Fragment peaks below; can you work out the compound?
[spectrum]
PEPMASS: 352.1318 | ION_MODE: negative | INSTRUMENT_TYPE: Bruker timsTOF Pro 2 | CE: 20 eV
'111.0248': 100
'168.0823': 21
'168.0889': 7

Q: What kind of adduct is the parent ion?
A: [M+HCOO]-
Q: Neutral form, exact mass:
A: 307.1332
Q: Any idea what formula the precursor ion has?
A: C16H19FN3O5-
Q: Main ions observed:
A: 111.0248 C6H4FO-
Q: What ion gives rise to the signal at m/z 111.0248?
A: C6H4FO-
Q: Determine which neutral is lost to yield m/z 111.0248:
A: C10H15N3O4
Q: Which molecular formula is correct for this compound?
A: C15H18FN3O3
Q: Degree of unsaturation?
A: 8
Q: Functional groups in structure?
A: urea; benzene ring; aryl fluoride
Q: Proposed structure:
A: Cc1cc(CNC(=O)NCC(C)Oc2cccc(F)c2)no1
